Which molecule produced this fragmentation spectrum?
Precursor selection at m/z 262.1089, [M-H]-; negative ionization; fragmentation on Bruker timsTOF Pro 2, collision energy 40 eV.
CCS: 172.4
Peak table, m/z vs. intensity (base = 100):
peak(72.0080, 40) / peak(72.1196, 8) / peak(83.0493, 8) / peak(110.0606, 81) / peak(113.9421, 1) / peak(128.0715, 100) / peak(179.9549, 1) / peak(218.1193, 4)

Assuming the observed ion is [M-H]-, M is 262.1089 + 1.0073 = 263.1162 Da.
Mass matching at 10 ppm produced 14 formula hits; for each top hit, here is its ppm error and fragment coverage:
C7H17N7O2S -1.0 ppm, 96%
C14H17NO4 +1.6 ppm, 96%
C11H18FNO5 -2.8 ppm, 96%
C9H18ClN5O2 +4.8 ppm, 96%
C8H18N5O3P +5.5 ppm, 96%
Parsimony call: C14H17NO4 (+1.6 ppm, RDBE 7) beats C7H17N7O2S, which covers the fragments equally but needs more heteroatom kinds.
What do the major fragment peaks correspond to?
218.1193 C13H16NO2-, loss of carbon dioxide (CO2)
128.0715 C6H10NO2-, loss of C8H6O2
110.0606 C6H8NO-, loss of C8H8O3
83.0493 C5H7O-, loss of C9H9NO3
72.0080 C2H2NO2-, loss of C12H14O2
Structural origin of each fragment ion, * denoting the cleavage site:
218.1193 *c1ccc(CNC(=O)C2CCC(C)O2)cc1
128.0715 *NC(=O)C1CCC(C)O1
83.0493 *C1CCC(C)O1
These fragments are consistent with 4-{[(5-methyloxolan-2-yl)formamido]methyl}benzoic acid, C14H17NO4 (CC1CCC(C(=O)NCc2ccc(C(=O)O)cc2)O1).
Stereochemical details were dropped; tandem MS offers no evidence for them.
